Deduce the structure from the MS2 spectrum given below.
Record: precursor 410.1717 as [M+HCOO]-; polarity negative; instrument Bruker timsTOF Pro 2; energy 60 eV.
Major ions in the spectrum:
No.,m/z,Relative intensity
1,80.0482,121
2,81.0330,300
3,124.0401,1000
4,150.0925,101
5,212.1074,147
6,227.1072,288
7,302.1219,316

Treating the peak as [M+HCOO]- leaves a neutral of 410.1717 - 44.9982 = 365.1735 Da.
We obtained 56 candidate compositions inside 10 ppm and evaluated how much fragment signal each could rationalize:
C11H21F2N9O3 -0.1 ppm, 100%
C13H27N5O5S +0.6 ppm, 100%
C19H25F2N3S -0.6 ppm, 100%
C21H23N3O3 -1.2 ppm, 100%
C17H19N9O +6.1 ppm, 100%
C17H19N9O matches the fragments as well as C21H23N3O3; still, the formula is C21H23N3O3 (-1.2 ppm, RDBE 12).
Sub-formulas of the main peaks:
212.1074 C14H14NO-, loss of C8H10N2O4
150.0925 C9H12NO-, loss of C13H12N2O4
124.0401 C6H6NO2-, loss of C16H18N2O3
81.0330 C5H5O-, loss of C17H19N3O4
Annotated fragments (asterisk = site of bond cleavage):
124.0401 *NC(=O)c1ccoc1C
81.0330 *c1ccoc1C
In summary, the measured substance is Cc1occc1C(=O)NC1CCN(C(=O)c2cn(C)c3ccccc23)CC1, of composition C21H23N3O3.
